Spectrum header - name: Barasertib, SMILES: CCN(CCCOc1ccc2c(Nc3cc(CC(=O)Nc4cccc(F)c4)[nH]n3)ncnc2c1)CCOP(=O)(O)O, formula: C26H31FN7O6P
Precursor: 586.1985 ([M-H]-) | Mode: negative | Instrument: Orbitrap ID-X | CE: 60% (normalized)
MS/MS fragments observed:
62.9636 3
78.9585 100
160.0509 4
210.0668 2
212.0814 2
238.0725 7
239.0804 20
240.0882 31
266.0671 7
369.2026 6
